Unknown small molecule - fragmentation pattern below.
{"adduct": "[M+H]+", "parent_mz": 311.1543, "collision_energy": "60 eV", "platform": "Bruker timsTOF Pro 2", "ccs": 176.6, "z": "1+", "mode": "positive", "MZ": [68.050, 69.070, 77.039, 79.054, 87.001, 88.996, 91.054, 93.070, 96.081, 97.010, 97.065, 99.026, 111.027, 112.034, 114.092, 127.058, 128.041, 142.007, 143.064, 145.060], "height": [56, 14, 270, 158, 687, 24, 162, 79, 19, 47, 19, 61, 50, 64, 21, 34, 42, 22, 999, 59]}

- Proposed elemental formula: C14H22N4O2S
- What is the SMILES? C(C)(C)(C)c1nnc(CNC(=O)NC2CC3CCC2O3)s1
